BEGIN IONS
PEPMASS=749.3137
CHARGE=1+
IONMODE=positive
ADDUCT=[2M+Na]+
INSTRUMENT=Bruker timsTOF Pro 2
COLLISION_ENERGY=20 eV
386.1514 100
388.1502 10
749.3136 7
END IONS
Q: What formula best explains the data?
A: C18H25N3O3S
